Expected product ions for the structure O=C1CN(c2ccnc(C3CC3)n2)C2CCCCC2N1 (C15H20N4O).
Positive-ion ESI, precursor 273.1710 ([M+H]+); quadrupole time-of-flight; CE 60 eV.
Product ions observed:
**big peaks (above 30% of base peak)** 148.087 [C8H10N3+], 119.061 [C7H7N2+]
**mid-size peaks (5-30%)** 136.087 [C7H10N3+], 133.064, 121.076 [C7H9N2+], 98.097 [C6H12N+], 92.050 [C6H6N+], 81.070 [C6H9+], 81.045 [C4H5N2+], 79.055 [C6H7+]
**small peaks (below 5%)** 105.045 [C6H5N2+], 94.066 [C6H8N+], 77.039 [C6H5+]
